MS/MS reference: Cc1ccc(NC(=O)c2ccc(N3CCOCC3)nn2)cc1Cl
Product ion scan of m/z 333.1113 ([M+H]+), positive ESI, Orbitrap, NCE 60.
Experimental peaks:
44.0494,15%; 56.0493,20%; 65.0384,14%; 79.0288,8%; 95.0601,22%; 122.0710,16%; 136.0755,54%; 140.0260,100%; 164.0704,43%; 168.0209,10%; 210.0873,20%; 289.0851,7%
